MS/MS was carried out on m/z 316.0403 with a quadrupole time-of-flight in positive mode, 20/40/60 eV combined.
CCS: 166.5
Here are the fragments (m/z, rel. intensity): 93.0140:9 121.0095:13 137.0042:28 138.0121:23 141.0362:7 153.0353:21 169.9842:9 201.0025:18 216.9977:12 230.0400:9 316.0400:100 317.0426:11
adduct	[M+H]+
formula	C11H10FN3O5S
smiles	COC(=O)c1ccc(S(=O)(=O)Nc2noc(C)n2)c(F)c1
